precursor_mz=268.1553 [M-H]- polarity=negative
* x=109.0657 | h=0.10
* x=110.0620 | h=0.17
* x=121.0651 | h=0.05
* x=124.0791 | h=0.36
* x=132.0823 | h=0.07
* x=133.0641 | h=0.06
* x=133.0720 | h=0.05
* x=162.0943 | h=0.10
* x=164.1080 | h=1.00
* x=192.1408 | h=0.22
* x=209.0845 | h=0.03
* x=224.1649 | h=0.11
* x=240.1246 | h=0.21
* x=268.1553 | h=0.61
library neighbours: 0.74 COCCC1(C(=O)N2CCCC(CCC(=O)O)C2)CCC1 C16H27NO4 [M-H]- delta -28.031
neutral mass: 269.1627
candidate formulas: C14H23NO4 (-0.5 ppm), C8H24N5O3P (+3.3 ppm), C11H24FNO5 (-4.7 ppm), C7H20FN7O3 (+5.2 ppm), C15H19N5 (-5.5 ppm); 12 CHNOPSFCl formulas within 10 ppm
formula: C14H23NO4
smiles: N1(C(=O)C2(CCOC)CCC2)CCC(C(=O)O)CC1
instrument: Bruker timsTOF Pro 2
collision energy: 40 eV
ccs: 172.0
